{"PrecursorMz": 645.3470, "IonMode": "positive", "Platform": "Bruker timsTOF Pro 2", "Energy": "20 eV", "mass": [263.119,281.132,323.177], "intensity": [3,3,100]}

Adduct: [2M+H]+
Neutral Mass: 322.1693
Formula: C17H23FN2O3
Groups: amide; lactam; benzene ring; aryl fluoride
Smiles: CC(C)OCc1cc(C(=O)NC2CCC(=O)NC2C)ccc1F
